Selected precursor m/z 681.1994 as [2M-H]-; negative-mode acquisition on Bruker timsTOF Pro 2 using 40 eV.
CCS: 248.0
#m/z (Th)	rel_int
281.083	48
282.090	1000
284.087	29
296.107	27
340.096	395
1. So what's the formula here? C16H20ClNO5
2. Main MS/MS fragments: 340.096 C16H19ClNO5-, 282.090 C14H17ClNO3-
3. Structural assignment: COC1(C(=O)Nc2ccc(OCC(=O)O)c(Cl)c2)CCCCC1
4. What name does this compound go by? 2-[2-chloro-4-(1-methoxycyclohexaneamido)phenoxy]acetic acid
